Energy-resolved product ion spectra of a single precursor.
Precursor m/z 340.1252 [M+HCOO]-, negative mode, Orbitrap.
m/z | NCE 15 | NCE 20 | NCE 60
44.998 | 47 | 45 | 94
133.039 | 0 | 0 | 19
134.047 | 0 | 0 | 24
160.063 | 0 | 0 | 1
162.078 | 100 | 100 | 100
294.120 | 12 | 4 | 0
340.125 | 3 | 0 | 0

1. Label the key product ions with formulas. 294.120 C12H16N5O4-, 162.078 C7H8N5-, 134.047 C5H4N5-, 133.039 C5H3N5-
2. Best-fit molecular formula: C12H17N5O4
3. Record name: n6-ethyladenosine
4. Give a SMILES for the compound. CCNc1ncnc2c1ncn2C1OC(CO)C(O)C1O
